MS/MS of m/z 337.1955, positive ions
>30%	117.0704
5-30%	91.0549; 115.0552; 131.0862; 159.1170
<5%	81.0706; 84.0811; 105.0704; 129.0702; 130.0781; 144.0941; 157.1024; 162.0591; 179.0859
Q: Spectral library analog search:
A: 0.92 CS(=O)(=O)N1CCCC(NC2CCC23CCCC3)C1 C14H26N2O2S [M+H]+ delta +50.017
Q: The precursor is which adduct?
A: [M+H]+
Q: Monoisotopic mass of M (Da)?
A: 336.1871
Q: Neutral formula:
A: C18H28N2O2S
Q: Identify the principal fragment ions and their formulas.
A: 159.1170 C12H15+, 131.0862 C10H11+, 117.0704 C9H9+
Q: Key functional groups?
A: secondary amine, sulfonamide, benzene ring, pyrrolidine
Q: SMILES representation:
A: CC1(C)C(NCC2CCN(S(C)(=O)=O)C2)CC1c1ccccc1
Q: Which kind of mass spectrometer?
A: Bruker timsTOF Pro 2
Q: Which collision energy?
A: 40 eV
Q: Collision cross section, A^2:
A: 181.3
